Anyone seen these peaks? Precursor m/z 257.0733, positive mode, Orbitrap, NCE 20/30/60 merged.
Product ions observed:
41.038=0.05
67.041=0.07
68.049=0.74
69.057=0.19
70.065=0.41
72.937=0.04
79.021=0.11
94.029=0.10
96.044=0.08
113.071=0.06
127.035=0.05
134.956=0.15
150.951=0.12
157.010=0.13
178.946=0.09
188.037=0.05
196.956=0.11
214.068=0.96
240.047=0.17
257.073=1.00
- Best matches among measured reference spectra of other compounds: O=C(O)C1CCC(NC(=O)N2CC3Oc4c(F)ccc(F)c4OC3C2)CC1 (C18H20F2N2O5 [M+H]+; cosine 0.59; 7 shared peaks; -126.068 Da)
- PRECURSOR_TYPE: [M+H]+
- Candidate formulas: C11H10F2N2O3 (+0.3 ppm), C12H14FO3P (-1.7 ppm), C6H11ClF2N6O (+3.6 ppm), C14H9FN2O2 (+4.8 ppm); 14 CHNOPSFCl formulas within 5 ppm
- Formula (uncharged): C11H10F2N2O3
- Signature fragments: 70.065 = pyrrolinium (proline/pyrrolidine immonium)
- Structure, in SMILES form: NC(=O)N1CC2Oc3c(F)ccc(F)c3OC2C1
